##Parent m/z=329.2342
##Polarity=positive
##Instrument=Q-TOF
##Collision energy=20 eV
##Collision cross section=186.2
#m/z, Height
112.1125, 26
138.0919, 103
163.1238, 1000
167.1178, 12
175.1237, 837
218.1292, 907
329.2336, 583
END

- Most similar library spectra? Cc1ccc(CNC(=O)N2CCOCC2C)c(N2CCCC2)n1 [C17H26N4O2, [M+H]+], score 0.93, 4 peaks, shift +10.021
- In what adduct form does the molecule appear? [M+H]+
- Assigned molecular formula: C19H28N4O
- What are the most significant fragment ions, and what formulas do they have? 218.1292 C12H16N3O+; 175.1237 C11H15N2+; 163.1238 C10H15N2+; 138.0919 C8H12NO+
- Best-matching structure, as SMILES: Cc1ccc(CNC(=O)N2CC3CCCC3C2)c(N2CCCC2)n1
